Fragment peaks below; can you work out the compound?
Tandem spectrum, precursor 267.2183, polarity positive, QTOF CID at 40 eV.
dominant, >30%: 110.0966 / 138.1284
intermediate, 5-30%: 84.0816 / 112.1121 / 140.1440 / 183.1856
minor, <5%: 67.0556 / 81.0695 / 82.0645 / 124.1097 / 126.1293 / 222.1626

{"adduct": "[M+H]+", "formula": "C14H26N4O", "smiles": "Cc1nnc(C(C)N2CCC(CCN(C)C)CC2)o1"}
